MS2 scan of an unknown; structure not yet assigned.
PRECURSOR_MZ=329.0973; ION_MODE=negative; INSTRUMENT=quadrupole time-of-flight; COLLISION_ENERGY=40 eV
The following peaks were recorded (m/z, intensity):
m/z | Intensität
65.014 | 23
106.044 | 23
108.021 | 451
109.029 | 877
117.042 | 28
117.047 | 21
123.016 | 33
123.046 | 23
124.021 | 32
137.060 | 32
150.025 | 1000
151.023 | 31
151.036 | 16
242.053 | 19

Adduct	[M-H]-
Formula	C17H18N2O3S
Groups	amide, nitrile, benzene ring, thiophene
Smiles	c1(OCC)ccccc1OCC(=O)Nc1sc(C)c(C)c1C#N
Name	N-(3-cyano-4,5-dimethylthiophen-2-yl)-2-(2-ethoxyphenoxy)acetamide
